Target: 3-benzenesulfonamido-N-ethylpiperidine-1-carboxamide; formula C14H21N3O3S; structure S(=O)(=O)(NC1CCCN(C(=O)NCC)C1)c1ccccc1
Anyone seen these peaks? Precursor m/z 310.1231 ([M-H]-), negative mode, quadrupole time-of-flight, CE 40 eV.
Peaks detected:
over 30%:
239.0863
5 to 30%:
92.0507,156.0124,163.0540
up to 5%:
141.0013,173.1084,175.1232
